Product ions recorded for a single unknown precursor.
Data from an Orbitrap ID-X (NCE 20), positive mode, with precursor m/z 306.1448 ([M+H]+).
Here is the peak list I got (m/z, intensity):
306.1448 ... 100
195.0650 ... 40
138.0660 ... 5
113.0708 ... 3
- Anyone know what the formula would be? C15H19N3O4
- Give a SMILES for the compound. COc1cc(C(=O)Nc2cc(C)nn2C)cc(OC)c1OC
- Identity: N-(1,3-dimethyl-1H-pyrazol-5-yl)-3,4,5-trimethoxybenzamide
